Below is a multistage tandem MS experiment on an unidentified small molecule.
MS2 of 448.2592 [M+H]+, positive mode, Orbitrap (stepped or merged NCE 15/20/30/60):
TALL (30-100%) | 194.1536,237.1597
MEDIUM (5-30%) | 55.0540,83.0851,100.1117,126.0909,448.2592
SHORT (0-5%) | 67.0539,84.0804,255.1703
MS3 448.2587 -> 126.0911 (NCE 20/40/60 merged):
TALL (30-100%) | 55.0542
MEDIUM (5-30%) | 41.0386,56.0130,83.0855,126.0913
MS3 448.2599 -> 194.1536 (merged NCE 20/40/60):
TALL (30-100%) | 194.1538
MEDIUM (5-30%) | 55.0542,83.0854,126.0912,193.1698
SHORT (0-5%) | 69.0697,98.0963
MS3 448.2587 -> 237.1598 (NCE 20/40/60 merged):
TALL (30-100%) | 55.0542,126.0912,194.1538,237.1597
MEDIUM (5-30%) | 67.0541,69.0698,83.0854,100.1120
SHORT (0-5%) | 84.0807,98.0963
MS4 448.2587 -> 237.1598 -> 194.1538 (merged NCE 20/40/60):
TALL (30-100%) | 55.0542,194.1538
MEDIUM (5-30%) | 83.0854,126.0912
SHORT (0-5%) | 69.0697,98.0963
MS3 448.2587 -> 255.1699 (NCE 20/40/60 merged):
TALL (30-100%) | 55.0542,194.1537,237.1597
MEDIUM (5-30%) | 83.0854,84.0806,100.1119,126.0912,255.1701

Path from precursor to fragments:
C27H34N3O3+ -(C20H22N2O2)-> C7H12NO+
C27H34N3O3+ -(C15H14N2O2)-> C12H20NO+
C27H34N3O3+ -(C14H13NO)-> C13H21N2O2+ -(CHNO)-> C12H20NO+
Formula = C27H33N3O3
Smiles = CC1CCN(C(=O)C2CCN(C(=O)Nc3cccc(-c4ccc5c(c4)CCO5)c3)CC2)CC1
